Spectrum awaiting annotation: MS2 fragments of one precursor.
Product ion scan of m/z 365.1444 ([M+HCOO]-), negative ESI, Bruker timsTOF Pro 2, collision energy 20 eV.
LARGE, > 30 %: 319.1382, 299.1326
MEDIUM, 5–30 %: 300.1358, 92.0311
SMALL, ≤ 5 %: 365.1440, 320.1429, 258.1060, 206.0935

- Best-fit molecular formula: C13H19F3N4O2
- Identify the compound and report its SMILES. N(C(=O)NC1CCOC1c1cnn(C)c1C)C(C)C(F)(F)F
